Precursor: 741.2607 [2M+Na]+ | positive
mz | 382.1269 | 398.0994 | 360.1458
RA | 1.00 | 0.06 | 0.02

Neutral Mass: 359.1369
Formula: C19H21NO6
Fragments: 382.1269 C19H21NNaO6+
Instrument: Bruker timsTOF Pro 2
Collision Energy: 20 eV
Ccs: 251.7
